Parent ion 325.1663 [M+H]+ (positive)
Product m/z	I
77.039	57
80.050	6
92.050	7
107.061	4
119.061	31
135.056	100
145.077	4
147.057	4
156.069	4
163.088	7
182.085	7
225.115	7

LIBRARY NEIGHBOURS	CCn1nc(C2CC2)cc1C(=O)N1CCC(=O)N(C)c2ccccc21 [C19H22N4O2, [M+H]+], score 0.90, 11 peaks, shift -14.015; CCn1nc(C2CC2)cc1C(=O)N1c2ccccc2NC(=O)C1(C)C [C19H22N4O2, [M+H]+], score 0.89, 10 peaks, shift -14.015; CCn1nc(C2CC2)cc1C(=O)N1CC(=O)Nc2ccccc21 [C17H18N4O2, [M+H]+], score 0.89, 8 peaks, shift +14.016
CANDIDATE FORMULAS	C10H22ClFN8O (+0.3 ppm), C18H20N4O2 (+1.2 ppm), C13H23F3N4S (-1.6 ppm), C10H24N6O4S (+3.2 ppm), C14H28O6S (-5.0 ppm); 34 CHNOPSFCl formulas within 10 ppm
FORMULA	C18H20N4O2
FRAGMENTS	135.056 C7H7N2O+, 119.061 C7H7N2+, 77.039 C6H5+
DIAGNOSTIC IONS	77.039 = phenyl
GROUPS	amide; lactam; benzene ring; pyrazole
SMILES	CCn1nc(C2CC2)cc1C(=O)N1CCC(=O)Nc2ccccc21
INSTRUMENT	Bruker timsTOF Pro 2
COLLISION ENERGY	60 eV
CCS	177.3
